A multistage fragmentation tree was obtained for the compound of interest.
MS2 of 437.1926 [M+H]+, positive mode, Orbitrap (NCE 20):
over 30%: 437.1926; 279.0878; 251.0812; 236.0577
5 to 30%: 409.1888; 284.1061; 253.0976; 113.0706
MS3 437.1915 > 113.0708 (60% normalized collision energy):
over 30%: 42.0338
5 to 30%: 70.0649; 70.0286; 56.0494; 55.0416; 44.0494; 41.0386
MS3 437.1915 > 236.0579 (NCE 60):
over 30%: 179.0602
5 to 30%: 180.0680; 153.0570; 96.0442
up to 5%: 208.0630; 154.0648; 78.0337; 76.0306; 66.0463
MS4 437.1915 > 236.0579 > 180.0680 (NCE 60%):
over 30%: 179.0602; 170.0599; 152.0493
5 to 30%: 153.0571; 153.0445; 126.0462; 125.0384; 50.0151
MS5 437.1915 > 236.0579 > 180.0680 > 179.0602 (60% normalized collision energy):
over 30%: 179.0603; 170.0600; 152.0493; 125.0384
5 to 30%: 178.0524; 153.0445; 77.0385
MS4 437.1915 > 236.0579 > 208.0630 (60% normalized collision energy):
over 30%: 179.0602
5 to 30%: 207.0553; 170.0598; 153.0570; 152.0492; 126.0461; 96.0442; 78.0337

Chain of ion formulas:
C22H25N6O4+ -(C17H16N4O3)-> C5H9N2O+
C22H25N6O4+ -(C10H19NO3)-> C12H6N5O+ -(CO)-> C11H6N5+
formula	C22H24N6O4
smiles	CCOC(=O)N1CCN(C(=O)c2nnn(-c3ccccc3OC)c2-c2ccccn2)CC1
